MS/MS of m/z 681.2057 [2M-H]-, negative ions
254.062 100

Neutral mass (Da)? 341.1063. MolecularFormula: C19H16FNO4. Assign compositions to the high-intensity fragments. 254.062 C15H9FNO2-. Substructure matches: carboxylic acid, nitrile, benzene ring, aryl fluoride. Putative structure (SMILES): c1(-c2cc3c(cc2OC(C)(C)C(=O)O)OCC3)cc(F)cc(C#N)c1. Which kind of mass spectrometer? Bruker timsTOF Pro 2. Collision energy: 60 eV. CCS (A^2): 250.1.
